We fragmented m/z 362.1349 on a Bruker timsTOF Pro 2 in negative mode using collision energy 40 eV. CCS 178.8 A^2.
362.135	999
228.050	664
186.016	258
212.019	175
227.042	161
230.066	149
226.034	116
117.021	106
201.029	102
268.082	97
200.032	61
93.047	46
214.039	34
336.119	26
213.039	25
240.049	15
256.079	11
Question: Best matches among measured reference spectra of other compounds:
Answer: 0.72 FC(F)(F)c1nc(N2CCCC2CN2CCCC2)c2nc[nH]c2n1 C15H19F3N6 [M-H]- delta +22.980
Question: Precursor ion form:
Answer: [M-H]-
Question: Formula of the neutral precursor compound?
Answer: C16H16F3N7
Question: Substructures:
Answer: pyridine; imidazole; pyrimidine; trifluoromethyl
Question: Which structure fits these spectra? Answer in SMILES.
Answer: FC(F)(F)c1nc(N2CCCN(c3ccccn3)CC2)c2nc[nH]c2n1
